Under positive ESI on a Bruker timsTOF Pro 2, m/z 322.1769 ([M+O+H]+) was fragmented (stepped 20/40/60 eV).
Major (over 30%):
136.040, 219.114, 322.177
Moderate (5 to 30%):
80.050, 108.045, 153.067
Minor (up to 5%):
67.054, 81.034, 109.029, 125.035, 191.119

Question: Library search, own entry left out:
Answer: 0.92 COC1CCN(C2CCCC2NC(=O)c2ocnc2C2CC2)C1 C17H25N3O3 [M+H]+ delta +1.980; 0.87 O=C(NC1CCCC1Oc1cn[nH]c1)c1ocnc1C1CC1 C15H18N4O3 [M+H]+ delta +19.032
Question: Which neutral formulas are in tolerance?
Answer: C16H23N3O3 (+2.5 ppm), C15H28ClNO3 (-3.5 ppm), C14H20FN7 (-5.6 ppm), C10H24N7O2P (+5.9 ppm), C11H21F2N7O (-9.4 ppm); 15 CHNOPSFCl formulas within 10 ppm
Question: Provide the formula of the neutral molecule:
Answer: C16H23N3O3
Question: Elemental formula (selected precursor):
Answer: C16H24N3O4+
Question: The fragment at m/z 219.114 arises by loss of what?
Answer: C4H9NO2
Question: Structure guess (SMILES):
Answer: O=C(NC1CCCC1N1CCC(O)C1)c1ocnc1C1CC1
